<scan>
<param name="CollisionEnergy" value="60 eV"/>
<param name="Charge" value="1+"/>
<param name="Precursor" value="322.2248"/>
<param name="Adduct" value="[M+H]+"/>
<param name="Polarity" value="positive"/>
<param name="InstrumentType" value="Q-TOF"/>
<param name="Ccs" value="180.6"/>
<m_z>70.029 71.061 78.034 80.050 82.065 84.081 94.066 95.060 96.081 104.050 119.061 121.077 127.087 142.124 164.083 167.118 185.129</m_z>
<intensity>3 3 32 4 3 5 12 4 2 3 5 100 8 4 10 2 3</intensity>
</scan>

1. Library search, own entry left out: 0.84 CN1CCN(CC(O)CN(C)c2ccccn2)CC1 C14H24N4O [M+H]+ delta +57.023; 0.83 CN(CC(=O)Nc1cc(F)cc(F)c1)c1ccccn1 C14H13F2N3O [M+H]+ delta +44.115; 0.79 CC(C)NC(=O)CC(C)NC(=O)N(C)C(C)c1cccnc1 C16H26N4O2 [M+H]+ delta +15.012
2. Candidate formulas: C16H27N5O2 (+3.3 ppm), C11H28ClN9 (+5.9 ppm), C15H31NO6 (+7.4 ppm); 10 CHNOPSFCl formulas within 10 ppm
3. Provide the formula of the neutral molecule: C16H27N5O2
4. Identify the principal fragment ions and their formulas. 164.083 C8H10N3O+; 127.087 C6H11N2O+; 121.077 C7H9N2+; 94.066 C6H8N+; 78.034 C5H4N+
5. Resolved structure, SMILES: C1C(C)OC(C)CN1CCNC(=O)NCCNc1ccccn1
